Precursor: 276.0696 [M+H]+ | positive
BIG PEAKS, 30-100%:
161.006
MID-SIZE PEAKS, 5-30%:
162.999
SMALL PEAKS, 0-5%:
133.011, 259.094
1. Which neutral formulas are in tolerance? C7H13N7OS2 (+0.1 ppm), C14H13NO3S (+2.6 ppm), C9H20Cl2NO2P (+5.3 ppm), C8H14N5O2PS (+6.3 ppm); 33 CHNOPSFCl formulas within 10 ppm
2. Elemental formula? C14H13NO3S
3. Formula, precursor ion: C14H14NO3S+
4. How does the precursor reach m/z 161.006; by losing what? C5H9NO2
5. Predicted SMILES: O=C(O)CN(C(=O)c1ccc2sccc2c1)C1CC1
6. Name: 2-[1-(1-benzothiophen-5-yl)-N-cyclopropylformamido]acetic acid
7. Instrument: Bruker timsTOF Pro 2
8. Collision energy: 20 eV
9. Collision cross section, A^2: 159.3
